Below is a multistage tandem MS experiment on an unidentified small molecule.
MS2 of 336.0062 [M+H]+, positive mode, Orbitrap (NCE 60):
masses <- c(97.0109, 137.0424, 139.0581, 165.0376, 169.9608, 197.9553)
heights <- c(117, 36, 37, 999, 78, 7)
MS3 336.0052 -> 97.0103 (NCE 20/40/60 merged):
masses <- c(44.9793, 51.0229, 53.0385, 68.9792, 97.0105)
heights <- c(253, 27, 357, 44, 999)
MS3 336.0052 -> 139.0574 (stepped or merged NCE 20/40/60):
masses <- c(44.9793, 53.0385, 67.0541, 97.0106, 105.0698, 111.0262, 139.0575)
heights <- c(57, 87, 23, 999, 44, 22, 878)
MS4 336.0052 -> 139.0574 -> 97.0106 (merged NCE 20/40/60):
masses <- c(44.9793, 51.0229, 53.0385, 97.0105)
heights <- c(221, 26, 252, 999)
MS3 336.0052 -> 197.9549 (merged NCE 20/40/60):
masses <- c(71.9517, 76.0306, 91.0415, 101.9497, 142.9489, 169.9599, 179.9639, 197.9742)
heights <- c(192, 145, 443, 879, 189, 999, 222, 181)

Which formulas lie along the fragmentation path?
C15H15BrNOS+ -(C10H10BrNO)-> C5H5S+
C15H15BrNOS+ -(C7H4BrNO)-> C8H11S+ -(C3H6)-> C5H5S+
C15H15BrNOS+ -(C8H10S)-> C7H5BrNO+
Question: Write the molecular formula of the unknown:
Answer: C15H14BrNOS
Question: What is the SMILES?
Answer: O=C(Nc1ccc(Br)cc1)c1cc2c(s1)CCCC2
